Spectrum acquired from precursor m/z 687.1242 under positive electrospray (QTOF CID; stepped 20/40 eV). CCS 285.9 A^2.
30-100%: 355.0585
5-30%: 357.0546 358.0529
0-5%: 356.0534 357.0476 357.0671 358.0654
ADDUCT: [2M+Na]+
NEUTRAL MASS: 332.0676
FORMULA: C15H13ClN4O3
RDBE: 11
